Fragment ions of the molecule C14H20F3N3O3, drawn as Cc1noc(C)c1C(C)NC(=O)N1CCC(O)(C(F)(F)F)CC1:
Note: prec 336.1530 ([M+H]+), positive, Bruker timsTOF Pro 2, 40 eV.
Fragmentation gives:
213.085; 55 / 196.058; 999 / 170.079; 171 / 167.082; 517 / 153.053; 46 / 152.069; 202 / 135.043; 137 / 132.063; 131 / 125.071; 41 / 124.076; 435 / 115.036; 85 / 82.066; 344
